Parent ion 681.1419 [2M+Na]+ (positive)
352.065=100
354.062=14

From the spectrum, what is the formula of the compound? C14H19NO4S2
Fragment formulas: 352.065 C14H19NNaO4S2+
Instrument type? Bruker timsTOF Pro 2
Collision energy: stepped 20/40/60 eV
Collision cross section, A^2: 235.5
